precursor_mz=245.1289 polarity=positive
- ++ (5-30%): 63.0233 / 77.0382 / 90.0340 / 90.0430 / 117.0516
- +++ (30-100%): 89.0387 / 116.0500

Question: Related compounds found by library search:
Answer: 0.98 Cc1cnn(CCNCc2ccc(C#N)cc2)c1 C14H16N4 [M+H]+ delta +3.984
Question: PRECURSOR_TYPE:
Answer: [M+H]+
Question: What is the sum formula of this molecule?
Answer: C14H16N2O2
Question: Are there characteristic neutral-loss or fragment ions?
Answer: 77.0382 = phenyl
Question: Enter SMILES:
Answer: N#Cc1ccc(CNC(=O)C2CCOCC2)cc1
Question: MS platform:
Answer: Bruker timsTOF Pro 2
Question: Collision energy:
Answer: 60 eV
Question: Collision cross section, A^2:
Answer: 162.9
